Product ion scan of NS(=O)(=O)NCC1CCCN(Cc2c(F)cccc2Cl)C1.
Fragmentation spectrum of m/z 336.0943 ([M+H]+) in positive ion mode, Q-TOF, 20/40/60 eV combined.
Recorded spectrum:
mz,intensity,formula
143.0063,100,C7H5ClF+
336.0947,62,C13H20ClFN3O2S+
319.0675,8,C13H17ClFN2O2S+
107.0294,8,C7H4F+
108.0369,5,C7H5F+
257.1211,4,C13H19ClFN2+
96.0811,3,C6H10N+
240.0950,2,C13H16ClFN+
116.9904,2,
